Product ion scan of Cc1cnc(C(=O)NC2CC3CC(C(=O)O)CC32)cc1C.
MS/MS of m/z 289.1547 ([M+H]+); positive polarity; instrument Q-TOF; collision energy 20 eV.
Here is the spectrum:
**medium [5 to 30%]** 271.145 243.149 134.060 133.077 121.065 106.065
**strong [over 30%]** 289.155 151.087 93.070
Collision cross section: 173.6
